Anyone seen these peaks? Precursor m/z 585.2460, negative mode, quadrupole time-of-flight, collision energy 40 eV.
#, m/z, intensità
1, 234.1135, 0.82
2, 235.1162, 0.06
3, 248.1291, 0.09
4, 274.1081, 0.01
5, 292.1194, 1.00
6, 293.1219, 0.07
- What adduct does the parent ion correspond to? [2M-H]-
- State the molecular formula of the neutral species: C15H19NO5
- RDBE: 7
- Which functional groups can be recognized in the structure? carboxylic acid, amide, benzene ring
- Compound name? 2-(3-{[(oxan-3-yl)methyl]carbamoyl}phenoxy)acetic acid
- Top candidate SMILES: O=C(O)COc1cccc(C(=O)NCC2CCCOC2)c1
